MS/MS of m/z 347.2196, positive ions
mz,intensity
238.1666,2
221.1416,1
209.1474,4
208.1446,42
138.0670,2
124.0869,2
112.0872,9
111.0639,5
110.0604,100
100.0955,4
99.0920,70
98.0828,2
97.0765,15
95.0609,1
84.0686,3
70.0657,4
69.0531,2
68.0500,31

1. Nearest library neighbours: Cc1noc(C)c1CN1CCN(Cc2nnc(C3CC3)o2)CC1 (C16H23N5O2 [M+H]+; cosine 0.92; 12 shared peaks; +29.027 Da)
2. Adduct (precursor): [M+H]+
3. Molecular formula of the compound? C17H26N6O2
4. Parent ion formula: C17H27N6O2+
5. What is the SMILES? Cc1cc(NC(=O)CN2CCN(Cc3c(C)noc3C)CC2)n(C)n1
6. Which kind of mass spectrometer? Bruker timsTOF Pro 2
7. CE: 40 eV
8. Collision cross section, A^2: 194.6
